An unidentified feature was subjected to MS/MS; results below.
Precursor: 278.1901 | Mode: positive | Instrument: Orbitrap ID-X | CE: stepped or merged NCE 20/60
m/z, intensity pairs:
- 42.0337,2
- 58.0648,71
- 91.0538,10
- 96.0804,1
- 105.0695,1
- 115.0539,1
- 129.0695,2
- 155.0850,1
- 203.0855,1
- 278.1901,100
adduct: [M]+
diagnostic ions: 58.0648 = dimethyliminium
formula: C20H24N+
class: Benzene and substituted derivatives / Diphenylmethanes
groups: quaternary ammonium, benzene ring
smiles: C[N+]1(C)CCC(=C(c2ccccc2)c2ccccc2)CC1
name: Diphemanil
